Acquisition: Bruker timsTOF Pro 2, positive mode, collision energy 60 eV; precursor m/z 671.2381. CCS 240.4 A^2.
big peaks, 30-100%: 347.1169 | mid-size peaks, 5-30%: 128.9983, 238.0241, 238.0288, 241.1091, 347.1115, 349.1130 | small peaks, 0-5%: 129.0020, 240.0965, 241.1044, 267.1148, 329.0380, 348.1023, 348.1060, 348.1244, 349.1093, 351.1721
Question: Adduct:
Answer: [2M+Na]+
Question: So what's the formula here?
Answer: C14H20N4O3S
Question: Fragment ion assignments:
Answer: 128.9983 C3H6NaO2S+
Question: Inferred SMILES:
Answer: CC(C)n1cccc1C(=O)Nc1ccn(CCS(C)(=O)=O)n1
